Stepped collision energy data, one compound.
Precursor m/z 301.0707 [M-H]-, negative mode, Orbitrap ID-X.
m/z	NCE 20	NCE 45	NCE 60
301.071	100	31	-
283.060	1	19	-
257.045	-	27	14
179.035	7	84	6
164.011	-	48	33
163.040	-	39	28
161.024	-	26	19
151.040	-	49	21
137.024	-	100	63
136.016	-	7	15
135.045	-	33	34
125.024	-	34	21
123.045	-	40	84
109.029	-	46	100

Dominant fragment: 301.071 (C16H13O6-) at low energy, 109.029 (C6H5O2-) at high energy.
formula	C16H14O6
name	Hematoxylin
smiles	Oc1cc2c(cc1O)C1c3ccc(O)c(O)c3OCC1(O)C2
